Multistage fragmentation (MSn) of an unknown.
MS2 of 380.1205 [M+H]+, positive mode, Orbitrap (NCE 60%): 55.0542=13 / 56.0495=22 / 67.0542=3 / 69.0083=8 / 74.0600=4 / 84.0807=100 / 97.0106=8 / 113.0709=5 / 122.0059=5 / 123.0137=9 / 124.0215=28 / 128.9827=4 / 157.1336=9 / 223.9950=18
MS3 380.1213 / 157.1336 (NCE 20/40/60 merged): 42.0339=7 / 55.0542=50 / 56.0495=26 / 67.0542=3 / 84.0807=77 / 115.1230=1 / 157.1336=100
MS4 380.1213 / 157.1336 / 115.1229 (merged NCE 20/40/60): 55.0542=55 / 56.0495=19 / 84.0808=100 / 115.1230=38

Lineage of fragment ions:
C16H22N5O2S2+, minus C8H5N3OS2 gives C8H17N2O+, minus C2H2O gives C6H15N2+
Molecular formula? C16H21N5O2S2. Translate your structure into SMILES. CC(=O)N(C)C1CCN(C(=O)Nc2nc(-c3sccc3C)ns2)CC1.
